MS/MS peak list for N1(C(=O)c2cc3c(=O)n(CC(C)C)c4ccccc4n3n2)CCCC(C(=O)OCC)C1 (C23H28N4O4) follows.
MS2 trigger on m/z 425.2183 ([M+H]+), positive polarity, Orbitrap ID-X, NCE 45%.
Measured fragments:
212.045 0.09 | 230.056 0.07 | 268.108 0.95 | 286.119 1.00 | 351.181 0.02
